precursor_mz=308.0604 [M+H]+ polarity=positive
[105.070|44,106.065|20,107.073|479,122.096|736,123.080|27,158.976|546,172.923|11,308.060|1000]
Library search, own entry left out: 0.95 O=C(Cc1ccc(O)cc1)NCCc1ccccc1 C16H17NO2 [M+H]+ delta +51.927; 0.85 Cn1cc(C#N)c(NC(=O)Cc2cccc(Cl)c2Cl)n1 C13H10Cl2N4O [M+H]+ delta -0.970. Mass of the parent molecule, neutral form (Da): 307.0531. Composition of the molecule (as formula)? C16H15Cl2NO. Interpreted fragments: 158.976 C7H5Cl2+, 122.096 C8H12N+, 107.073 C7H9N+, 105.070 C8H9+. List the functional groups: amide, benzene ring, aryl chloride. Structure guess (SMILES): Cc1ccc(C)c(NC(=O)Cc2c(Cl)cccc2Cl)c1. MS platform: Orbitrap ID-X. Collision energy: NCE 20/45/60 merged.
